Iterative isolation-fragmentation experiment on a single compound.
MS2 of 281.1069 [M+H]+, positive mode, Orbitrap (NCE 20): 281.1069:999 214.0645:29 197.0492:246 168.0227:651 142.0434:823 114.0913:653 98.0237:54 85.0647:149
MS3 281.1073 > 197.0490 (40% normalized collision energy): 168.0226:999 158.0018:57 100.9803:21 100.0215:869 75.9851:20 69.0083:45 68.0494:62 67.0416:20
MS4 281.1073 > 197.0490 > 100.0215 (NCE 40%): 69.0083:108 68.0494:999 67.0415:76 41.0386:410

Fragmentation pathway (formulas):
C12H17N4O2S+ -(C5H8O)-> C7H9N4OS+
Top-ranked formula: C12H16N4O2S. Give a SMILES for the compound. O=C(Nc1nc(C2CC2)ns1)N1CCC2(O)CC2C1.
